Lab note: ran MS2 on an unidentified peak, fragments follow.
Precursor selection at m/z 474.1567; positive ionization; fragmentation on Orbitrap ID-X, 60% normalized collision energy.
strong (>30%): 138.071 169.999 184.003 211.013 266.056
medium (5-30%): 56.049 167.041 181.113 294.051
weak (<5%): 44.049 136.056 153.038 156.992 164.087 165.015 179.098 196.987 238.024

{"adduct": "[M+H]+", "formula": "C23H22F3N5OS", "smiles": "c1cc(F)ccc1N1CCN(C(c2ccc(F)c(F)c2)c2sc3nc(CC)nn3c2O)CC1"}
